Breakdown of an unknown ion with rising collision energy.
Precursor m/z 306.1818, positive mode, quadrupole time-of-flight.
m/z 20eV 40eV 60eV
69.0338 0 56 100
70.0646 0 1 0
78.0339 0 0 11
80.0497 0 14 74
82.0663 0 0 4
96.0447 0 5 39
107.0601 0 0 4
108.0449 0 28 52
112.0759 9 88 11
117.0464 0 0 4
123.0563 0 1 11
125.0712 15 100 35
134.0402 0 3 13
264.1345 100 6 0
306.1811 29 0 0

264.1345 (C13H18N3O3+) dominates at low energy and 69.0338 (C4H5O+) at high energy.
- Give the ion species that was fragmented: [M+H]+
- Formula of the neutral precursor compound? C16H23N3O3
- What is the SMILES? CCOCC(=O)N1CCC(C(=O)Nc2cc(C)ccn2)CC1
- Which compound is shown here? 1-(2-ethoxyacetyl)-N-(4-methylpyridin-2-yl)piperidine-4-carboxamide
